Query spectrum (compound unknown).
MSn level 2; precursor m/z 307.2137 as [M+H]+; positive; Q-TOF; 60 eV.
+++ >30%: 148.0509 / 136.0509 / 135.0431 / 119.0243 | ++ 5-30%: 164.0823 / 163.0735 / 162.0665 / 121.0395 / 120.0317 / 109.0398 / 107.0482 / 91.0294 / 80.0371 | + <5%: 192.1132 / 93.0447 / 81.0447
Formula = C16H26N4O2
Smiles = CCN(CC)c1ccc(NC(=O)N2CC(C)OC(C)C2)cn1
Name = N-[6-(diethylamino)pyridin-3-yl]-2,6-dimethylmorpholine-4-carboxamide
